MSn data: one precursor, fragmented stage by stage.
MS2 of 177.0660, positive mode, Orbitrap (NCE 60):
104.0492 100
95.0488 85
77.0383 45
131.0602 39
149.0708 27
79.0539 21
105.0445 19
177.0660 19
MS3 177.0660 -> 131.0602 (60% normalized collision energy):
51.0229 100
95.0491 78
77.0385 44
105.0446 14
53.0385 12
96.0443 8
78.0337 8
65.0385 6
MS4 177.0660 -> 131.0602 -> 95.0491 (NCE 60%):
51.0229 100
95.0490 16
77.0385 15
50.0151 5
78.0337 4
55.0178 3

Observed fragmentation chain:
C9H9N2O2+ -(CH2O2)-> C8H7N2+
adduct	[M+H]+
formula	C9H8N2O2
smiles	Cc1ccn2cc(C(=O)O)nc2c1
name	7-methylimidazo[1,2-a]pyridine-2-carboxylic acid
